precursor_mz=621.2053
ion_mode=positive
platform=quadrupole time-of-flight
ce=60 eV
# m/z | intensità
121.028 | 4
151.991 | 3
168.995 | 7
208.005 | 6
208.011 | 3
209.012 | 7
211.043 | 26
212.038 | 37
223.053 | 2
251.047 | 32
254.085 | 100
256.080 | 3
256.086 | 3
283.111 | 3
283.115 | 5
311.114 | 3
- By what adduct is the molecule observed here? [2M+H]+
- Write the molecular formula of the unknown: C14H18N2O4S
- Give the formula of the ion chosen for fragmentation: C28H37N4O8S2+
- Total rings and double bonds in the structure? 7
- Which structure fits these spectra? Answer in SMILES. c1cc(S(=O)(=O)C(C)C)ccc1C(=O)N1CCNC(=O)C1
